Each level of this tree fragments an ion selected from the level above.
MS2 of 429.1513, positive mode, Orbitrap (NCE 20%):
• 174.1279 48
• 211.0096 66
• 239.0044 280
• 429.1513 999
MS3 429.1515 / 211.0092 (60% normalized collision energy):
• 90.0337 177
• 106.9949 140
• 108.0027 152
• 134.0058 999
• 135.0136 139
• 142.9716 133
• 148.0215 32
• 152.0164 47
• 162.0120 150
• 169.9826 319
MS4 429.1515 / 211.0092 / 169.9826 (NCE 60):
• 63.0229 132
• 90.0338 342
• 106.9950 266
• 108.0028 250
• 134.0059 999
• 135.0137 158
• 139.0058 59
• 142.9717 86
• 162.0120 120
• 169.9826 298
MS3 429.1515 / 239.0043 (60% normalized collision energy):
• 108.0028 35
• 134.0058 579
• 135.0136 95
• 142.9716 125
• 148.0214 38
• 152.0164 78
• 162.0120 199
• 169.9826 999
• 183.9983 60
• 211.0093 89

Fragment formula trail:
C22H26ClN4OS+, minus C13H18N2O gives C9H8ClN2S+, minus C2H3N gives C7H5ClNS+
C22H26ClN4OS+, minus C12H18N2 gives C10H8ClN2OS+
{"adduct": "[M+H]+", "formula": "C22H25ClN4OS", "smiles": "CN(CC(=O)NC1CCN(Cc2ccccc2)CC1)c1nc2c(Cl)cccc2s1"}
